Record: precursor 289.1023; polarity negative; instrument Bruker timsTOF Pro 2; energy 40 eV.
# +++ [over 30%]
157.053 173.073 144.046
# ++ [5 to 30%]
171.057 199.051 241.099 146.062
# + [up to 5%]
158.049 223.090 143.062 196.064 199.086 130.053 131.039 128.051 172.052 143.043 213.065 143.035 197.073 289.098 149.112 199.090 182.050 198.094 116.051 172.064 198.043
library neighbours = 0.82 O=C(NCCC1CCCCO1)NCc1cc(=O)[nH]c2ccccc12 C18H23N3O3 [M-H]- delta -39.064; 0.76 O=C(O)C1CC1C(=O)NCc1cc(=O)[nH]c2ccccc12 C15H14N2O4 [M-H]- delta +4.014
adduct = [M-H]-
neutral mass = 290.1089
formula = C15H18N2O2S
fragments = 241.099 C14H13N2O2-; 199.051 C11H7N2O2-; 173.073 C10H9N2O-; 171.057 C10H7N2O-; 157.053 C10H7NO-; 146.062 C9H8NO-; 144.046 C9H6NO-; 143.062 C9H7N2-
rdbe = 8
smiles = CSC(C)CC(=O)NCc1cc(=O)[nH]c2ccccc12
